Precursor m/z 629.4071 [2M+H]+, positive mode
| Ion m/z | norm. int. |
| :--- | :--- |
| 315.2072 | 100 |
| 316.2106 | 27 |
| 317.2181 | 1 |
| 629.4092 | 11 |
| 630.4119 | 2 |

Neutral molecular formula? C19H26N2O2. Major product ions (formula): 315.2072 C19H27N2O2+. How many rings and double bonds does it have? 8. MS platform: Bruker timsTOF Pro 2. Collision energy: 20 eV. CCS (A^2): 255.7.
